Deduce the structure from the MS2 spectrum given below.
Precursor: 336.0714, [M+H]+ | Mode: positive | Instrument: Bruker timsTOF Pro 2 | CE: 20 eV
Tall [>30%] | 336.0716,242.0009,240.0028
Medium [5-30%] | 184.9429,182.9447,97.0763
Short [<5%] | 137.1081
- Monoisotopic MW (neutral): 335.0633
- Ion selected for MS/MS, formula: C15H19BrN3O+
- Give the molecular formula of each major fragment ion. 240.0028 C10H11BrNO+; 182.9447 C7H4BrO+; 97.0763 C5H9N2+
- Formula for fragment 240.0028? C10H11BrNO+
- What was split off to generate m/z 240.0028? C5H8N2
- Elemental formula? C15H18BrN3O
- Unsaturation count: 8
- Functional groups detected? amide; benzene ring; pyrazole; aryl bromide
- Putative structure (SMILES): Cc1cc(C)n(C(C)CNC(=O)c2cccc(Br)c2)n1
